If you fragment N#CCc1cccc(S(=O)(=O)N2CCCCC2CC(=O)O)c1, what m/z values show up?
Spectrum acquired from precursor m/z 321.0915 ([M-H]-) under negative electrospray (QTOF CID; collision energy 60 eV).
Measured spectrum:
```text
#1 116.0513 | 1.00
#2 180.0128 | 0.29
#3 131.0624 | 0.29
#4 63.9634 | 0.26
#5 115.0432 | 0.19
#6 130.0540 | 0.15
#7 132.0460 | 0.13
#8 143.0620 | 0.10
#9 64.9708 | 0.10
#10 195.0222 | 0.03
```
CCS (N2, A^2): 168.9
